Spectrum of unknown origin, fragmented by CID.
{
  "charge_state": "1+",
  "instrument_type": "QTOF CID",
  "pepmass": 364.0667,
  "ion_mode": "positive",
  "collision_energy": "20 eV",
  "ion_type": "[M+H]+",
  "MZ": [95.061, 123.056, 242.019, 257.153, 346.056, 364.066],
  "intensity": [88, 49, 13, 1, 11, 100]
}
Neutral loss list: H2O (water) to 346.056. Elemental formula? C16H18BrN3O2. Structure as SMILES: Cn1ccc(CC(=O)N2CC(C)(C)Oc3cc(Br)ccc32)n1.
